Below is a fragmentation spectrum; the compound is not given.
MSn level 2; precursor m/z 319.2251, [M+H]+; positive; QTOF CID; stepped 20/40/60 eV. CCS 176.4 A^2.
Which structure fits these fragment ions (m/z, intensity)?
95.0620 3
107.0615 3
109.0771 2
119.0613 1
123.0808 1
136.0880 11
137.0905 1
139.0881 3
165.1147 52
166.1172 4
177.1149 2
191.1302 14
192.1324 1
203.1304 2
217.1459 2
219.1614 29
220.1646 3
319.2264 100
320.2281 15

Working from [M+H]+: M = 319.2251 - 1.0073 = 318.2178 Da.
Within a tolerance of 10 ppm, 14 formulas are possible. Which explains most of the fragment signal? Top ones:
C16H26N6O +3.2 ppm, 83%
C18H32F2S -4.6 ppm, 33%
C15H30N2O5 +7.4 ppm, 67%
C17H31FO4 -8.8 ppm, 67%
The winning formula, C16H26N6O, shows a +3.2 ppm deviation and RDBE 7.
Peak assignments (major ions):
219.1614 C12H19N4+, loss of C4H8N2O
191.1302 C10H15N4+, loss of C6H12N2O
165.1147 C8H13N4+, loss of C8H14N2O
136.0880 C7H10N3+, loss of C9H17N3O
107.0615 C6H7N2+, loss of C10H20N4O
Substructure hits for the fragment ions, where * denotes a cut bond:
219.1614 *C1CCN(c2nc(C)cc(N(C)C)n2)CC1
136.0880 *c1nc(C)cc(N(C)C)n1
Compound: n1c(N(C)C)cc(C)nc1N1CCC(N2CCN(C)C2=O)CC1; Formula: C16H26N6O
